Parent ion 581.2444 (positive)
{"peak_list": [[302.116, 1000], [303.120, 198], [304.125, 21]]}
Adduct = [2M+Na]+
Formula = C15H18FNO3
Fragments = 302.116 C15H18FNNaO3+
Rdbe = 7
Instrument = Bruker timsTOF Pro 2
Collision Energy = 20/40/60 eV combined
Ccs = 236.8
